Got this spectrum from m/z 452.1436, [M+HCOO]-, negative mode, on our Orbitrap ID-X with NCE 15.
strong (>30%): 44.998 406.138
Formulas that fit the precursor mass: C20H20F3N3O3 (-0.7 ppm), C18H31ClNO3PS (+0.8 ppm), C13H20F3N9OS (-2.4 ppm), C11H28ClFN7O2PS (+4.6 ppm); 74 CHNOPSFCl formulas within 5 ppm
MolecularFormula: C20H20F3N3O3
Identify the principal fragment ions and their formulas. 406.138 C20H19F3N3O3-
Write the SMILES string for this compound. COc1ccc(CCC(=O)N2CCN(c3ccnc(C(F)(F)F)c3)C(=O)C2)cc1
